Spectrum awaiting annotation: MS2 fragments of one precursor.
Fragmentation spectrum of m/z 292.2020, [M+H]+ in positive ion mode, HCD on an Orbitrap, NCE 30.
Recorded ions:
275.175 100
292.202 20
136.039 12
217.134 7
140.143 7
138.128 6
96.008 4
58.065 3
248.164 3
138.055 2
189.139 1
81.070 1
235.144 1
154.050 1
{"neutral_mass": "291.1947", "precursor_ion": "C16H26N3O2+", "fragments": "275.175 C16H23N2O2+; 217.134 C13H17N2O+; 136.039 C7H6NO2+", "neutral_losses": "H3N (ammonia) to 275.175", "formula": "C16H25N3O2", "rdbe": "6", "groups": "amide; primary amine; pyrrolidine", "smiles": "CC(C)(N)c1nocc1C(=O)N1CCC2(CCCCC2)C1"}
